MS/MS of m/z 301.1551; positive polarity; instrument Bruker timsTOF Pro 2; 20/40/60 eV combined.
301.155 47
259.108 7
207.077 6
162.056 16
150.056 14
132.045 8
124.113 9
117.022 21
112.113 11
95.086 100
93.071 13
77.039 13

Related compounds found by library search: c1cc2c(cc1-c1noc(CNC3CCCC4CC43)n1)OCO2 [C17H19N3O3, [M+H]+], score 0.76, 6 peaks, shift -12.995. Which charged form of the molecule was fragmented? [M+H]+. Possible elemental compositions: C17H20N2O3 (+1.4 ppm), C13H24F3O2P (+4.1 ppm), C12H20F4N2O2 (+5.8 ppm); 33 CHNOPSFCl formulas within 10 ppm. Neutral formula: C17H20N2O3. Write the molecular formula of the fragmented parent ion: C17H21N2O3+. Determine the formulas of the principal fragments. 162.056 C9H8NO2+; 150.056 C8H8NO2+; 117.022 C7H3NO+; 95.086 C7H11+; 93.071 C7H9+. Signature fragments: 77.039 = phenyl. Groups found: amide, methoxy, nitrile, benzene ring. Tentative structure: COc1cc(OCC(=O)NC(C2CC2)C2CC2)ccc1C#N. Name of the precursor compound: 2-(4-cyano-3-methoxyphenoxy)-N-(dicyclopropylmethyl)acetamide.
